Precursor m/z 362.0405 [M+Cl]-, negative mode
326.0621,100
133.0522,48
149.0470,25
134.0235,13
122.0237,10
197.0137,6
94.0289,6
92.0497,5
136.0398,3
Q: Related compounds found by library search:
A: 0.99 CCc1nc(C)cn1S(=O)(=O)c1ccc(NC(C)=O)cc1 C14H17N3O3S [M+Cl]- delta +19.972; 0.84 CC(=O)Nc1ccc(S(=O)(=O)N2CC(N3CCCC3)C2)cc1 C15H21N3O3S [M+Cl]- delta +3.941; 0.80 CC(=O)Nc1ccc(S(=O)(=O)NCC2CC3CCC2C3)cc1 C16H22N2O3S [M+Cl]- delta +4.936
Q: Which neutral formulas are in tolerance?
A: C13H17N3O3S2 (-0.1 ppm), C8H17F4N3O2S2 (+3.9 ppm), C12H12F2N5O2P (+4.4 ppm), C8H17F3NO7P (+5.0 ppm); 36 CHNOPSFCl formulas within 5 ppm
Q: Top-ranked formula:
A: C13H17N3O3S2
Q: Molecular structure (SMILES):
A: C1CN(S(=O)(=O)c2ccc(NC(C)=O)cc2)C(SCC)=N1
Q: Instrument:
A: Orbitrap ID-X
Q: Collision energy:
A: stepped or merged NCE 15/20/60
